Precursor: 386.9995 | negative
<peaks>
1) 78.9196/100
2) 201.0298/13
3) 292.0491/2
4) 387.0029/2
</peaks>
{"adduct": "[M-H]-", "formula": "C17H13BrN2O4", "diagnostic_ions": "78.9196 = bromide", "groups": "amide, imide, methoxy, benzene ring, aryl bromide", "smiles": "O=C1c2cc(NC(=O)c3cc(OC)ccc3Br)ccc2C(=O)N1C", "instrument": "Bruker timsTOF Pro 2", "collision_energy": "40 eV", "ccs": "183.8"}
